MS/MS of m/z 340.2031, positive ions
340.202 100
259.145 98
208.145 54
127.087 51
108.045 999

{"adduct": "[M+H]+", "candidate_formulas": "C20H25N3O2 (+3.4 ppm), C12H30ClN7S (-4.0 ppm), C25H25N (-8.5 ppm); 28 CHNOPSFCl formulas within 10 ppm", "formula": "C20H25N3O2", "precursor_ion": "C20H26N3O2+", "fragments": "259.145 C15H19N2O2+, 208.145 C11H18N3O+, 127.087 C6H11N2O+, 108.045 C6H6NO+", "rdbe": "10", "smiles": "c1cccc(CCC(=O)N2CCCN(C(=O)c3cccn3C)CC2)c1", "instrument": "Bruker timsTOF Pro 2", "collision_energy": "20 eV", "ccs": "175.0"}
